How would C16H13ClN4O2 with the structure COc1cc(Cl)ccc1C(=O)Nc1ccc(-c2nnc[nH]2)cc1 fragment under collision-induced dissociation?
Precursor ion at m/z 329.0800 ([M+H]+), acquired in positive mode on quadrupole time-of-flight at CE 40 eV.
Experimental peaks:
111.0000 6
154.9903 8
160.0755 59
162.0671 26
169.0061 100
187.0624 26
329.0816 6
CCS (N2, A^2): 183.7
